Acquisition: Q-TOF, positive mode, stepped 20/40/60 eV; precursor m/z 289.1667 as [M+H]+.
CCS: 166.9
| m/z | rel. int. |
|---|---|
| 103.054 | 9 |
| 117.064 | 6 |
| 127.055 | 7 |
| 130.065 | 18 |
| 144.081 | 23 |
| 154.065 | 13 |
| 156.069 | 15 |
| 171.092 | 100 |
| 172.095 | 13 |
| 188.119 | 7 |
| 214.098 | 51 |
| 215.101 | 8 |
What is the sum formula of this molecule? C15H20N4O2. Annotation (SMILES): Cc1ccn(-c2ccccc2CNC(=O)NCC(C)O)n1.
